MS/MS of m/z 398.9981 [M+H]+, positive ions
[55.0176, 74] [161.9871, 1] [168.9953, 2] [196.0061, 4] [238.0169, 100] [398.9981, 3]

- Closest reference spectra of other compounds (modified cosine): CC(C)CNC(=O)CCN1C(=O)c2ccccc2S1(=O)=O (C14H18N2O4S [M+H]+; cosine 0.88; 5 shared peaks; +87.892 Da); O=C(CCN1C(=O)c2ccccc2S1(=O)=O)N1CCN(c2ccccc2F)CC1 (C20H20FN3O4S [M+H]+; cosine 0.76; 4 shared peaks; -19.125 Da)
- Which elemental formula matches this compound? C16H12Cl2N2O4S
- What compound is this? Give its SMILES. O=C(CCN1C(=O)c2ccccc2S1(=O)=O)Nc1cc(Cl)ccc1Cl
- MS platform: Orbitrap ID-X
- CE: NCE 15/20/60 merged
